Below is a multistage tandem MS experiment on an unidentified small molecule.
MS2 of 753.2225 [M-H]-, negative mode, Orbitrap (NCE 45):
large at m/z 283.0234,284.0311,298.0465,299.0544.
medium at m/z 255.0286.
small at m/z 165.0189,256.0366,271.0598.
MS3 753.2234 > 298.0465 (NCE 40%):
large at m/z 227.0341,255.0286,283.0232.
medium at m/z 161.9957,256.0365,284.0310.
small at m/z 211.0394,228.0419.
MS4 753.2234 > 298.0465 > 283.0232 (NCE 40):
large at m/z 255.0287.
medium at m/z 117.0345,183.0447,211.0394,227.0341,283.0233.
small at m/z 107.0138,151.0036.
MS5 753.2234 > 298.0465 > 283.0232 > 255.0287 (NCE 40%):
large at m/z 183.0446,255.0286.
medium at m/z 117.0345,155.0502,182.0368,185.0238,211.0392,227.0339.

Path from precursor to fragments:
C34H41O19- -(C18H31O13)-> C16H10O6- -(CH3)-> C15H7O6- -(CO)-> C14H7O5-
Deduce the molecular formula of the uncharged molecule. C34H42O19. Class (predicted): Flavonoids / Flavonoid glycosides. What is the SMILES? C1(Oc2c(-c3ccc(O)cc3)oc3cc(OC)cc(O)c3c2=O)OC(COC2OC(C)C(O)C(OC3OC(C)C(O)C(O)C3O)C2O)C(O)C(O)C1O. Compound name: Catharticin. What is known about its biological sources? Rhamnus thymifolius, Rhamnus disperma, among others.
